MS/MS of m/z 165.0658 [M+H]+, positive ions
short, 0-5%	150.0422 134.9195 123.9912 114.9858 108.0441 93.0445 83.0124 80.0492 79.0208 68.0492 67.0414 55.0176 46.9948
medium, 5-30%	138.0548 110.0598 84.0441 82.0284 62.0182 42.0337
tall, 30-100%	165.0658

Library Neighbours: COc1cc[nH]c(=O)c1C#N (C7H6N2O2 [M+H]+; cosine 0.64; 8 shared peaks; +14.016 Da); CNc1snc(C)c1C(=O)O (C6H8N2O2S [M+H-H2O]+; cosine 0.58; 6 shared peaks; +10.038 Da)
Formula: C8H8N2O2
Fragments: 138.0548 C7H8NO2+, 110.0598 C6H8NO+, 108.0441 C6H6NO+
Neutral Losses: CHN (hydrogen cyanide) to 138.0548
Class: Organoheterocyclic compounds > Pyridines and derivatives
Groups: methoxy; nitrile; pyridine
Smiles: COc1ccn(C)c(=O)c1C#N
Name: Ricinine
Main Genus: Ricinus
Instrument: Orbitrap ID-X
Collision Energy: NCE 20/45/60 merged
